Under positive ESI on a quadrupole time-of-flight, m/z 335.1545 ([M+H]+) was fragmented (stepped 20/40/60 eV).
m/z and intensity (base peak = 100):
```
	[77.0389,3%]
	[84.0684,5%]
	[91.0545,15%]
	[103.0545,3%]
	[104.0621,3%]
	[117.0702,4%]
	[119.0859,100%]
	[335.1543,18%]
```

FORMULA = C16H22N4O2S
SMILES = Cc1cccc(CN2CCN(S(=O)(=O)c3cc[nH]n3)CC2)c1C
